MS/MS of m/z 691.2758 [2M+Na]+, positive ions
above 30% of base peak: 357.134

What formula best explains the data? C19H18N4O2. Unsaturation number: 13. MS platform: Bruker timsTOF Pro 2. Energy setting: 60 eV. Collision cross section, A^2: 251.1.
